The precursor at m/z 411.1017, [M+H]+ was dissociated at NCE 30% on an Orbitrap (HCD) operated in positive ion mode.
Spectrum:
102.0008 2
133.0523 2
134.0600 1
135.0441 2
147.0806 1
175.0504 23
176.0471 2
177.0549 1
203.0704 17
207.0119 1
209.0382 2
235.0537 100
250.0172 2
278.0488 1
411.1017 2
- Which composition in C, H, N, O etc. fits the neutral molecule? C21H18N2O5S
- What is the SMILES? COc1cccc(-c2nnc(SCCOc3ccc4c(C)cc(=O)oc4c3)o2)c1
- Compound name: 7-(2-{[5-(3-methoxyphenyl)-1,3,4-oxadiazol-2-yl]sulfanyl}ethoxy)-4-methyl-2H-chromen-2-one
